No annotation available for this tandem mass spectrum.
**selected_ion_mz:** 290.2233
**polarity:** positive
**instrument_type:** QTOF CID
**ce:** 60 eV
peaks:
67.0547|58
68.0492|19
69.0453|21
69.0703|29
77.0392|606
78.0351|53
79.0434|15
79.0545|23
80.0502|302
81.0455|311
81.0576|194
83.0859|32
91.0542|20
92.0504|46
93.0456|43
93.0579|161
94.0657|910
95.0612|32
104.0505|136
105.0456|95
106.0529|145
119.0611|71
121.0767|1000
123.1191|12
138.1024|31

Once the [M+H]+ adduct is accounted for, M = 290.2233 - 1.0073 = 289.2160 Da.
Got 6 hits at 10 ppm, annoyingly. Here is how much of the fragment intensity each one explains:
C14H28FN3O2 -1.8 ppm, 10%
C17H27N3O +2.1 ppm, 100%
C15H32NO2P -3.6 ppm, 8%
C10H24FN9 +7.4 ppm, 52%
Consensus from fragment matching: C17H27N3O (+2.1 ppm error, RDBE 6).
Peak-by-peak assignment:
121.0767 C7H9N2+, loss of C10H19NO
94.0657 C6H8N+, loss of C11H20N2O
81.0455 C4H5N2+, loss of C13H23NO
80.0502 C5H6N+, loss of C12H22N2O
77.0392 C6H5+, loss of C11H23N3O
Bond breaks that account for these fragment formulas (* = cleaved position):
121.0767 *C1CCc2[nH]ncc2C1
All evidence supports C17H27N3O with the connectivity C(=O)(NC1CCc2[nH]ncc2C1)C1CCC(C(C)C)CC1.
